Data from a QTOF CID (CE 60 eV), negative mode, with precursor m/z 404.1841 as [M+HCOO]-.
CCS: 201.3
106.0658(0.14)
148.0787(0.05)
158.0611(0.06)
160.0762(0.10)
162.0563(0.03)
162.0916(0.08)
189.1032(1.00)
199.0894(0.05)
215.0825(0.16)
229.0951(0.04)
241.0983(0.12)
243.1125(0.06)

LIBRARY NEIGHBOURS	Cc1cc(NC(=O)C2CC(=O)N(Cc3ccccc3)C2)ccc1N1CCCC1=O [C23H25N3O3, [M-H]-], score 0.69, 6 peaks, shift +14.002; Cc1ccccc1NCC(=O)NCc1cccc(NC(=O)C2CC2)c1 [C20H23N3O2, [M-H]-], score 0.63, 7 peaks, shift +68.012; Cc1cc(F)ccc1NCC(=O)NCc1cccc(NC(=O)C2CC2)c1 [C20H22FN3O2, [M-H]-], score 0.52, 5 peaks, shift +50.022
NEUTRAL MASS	359.1845
FORMULA	C19H25N3O4
FRAGMENTS	241.0983 C14H13N2O2-; 215.0825 C12H11N2O2-; 199.0894 C12H11N2O-; 189.1032 C11H13N2O-; 162.0916 C10H12NO-; 160.0762 C10H10NO-; 158.0611 C10H8NO-; 106.0658 C7H8N-
SMILES	Cc1ccc(C(=O)NC2CC2)cc1NC(=O)C1CCC(C(=O)N(C)C)O1
